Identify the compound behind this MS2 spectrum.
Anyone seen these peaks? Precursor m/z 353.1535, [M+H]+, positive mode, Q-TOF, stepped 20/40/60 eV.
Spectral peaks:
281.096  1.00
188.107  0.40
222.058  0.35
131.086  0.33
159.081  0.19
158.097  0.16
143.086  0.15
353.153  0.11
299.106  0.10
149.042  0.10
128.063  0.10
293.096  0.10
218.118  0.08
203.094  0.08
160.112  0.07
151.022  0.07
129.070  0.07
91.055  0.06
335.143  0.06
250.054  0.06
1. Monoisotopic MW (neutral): 352.1457
2. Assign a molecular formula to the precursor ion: C17H25N2O4S+
3. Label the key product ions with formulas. 281.096 C13H17N2O3S+, 222.058 C11H12NO2S+, 188.107 C12H14NO+, 159.081 C11H11O+, 131.086 C10H11+
4. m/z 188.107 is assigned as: C12H14NO+
5. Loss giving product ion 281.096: C4H8O
6. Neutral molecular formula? C17H24N2O4S
7. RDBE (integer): 7
8. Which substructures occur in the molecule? carboxylic acid; sulfonamide; benzene ring; pyrrolidine
9. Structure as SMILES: S(=O)(=O)(N(C)CC1CC1)N1CC(C(=O)O)C(c2cccc(C)c2)C1
